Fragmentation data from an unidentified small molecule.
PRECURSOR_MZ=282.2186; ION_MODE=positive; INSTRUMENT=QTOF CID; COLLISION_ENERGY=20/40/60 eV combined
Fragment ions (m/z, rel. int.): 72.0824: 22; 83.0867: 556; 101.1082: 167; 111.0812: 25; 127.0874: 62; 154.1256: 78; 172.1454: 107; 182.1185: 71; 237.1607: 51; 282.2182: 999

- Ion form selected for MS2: [M+H]+
- Give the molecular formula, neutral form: C15H27N3O2
- Please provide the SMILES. CC1C(=O)N(CCN(C)C)CN1C(=O)C1(C)CCCC1
- Name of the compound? 3-[2-(dimethylamino)ethyl]-5-methyl-1-(1-methylcyclopentanecarbonyl)imidazolidin-4-one
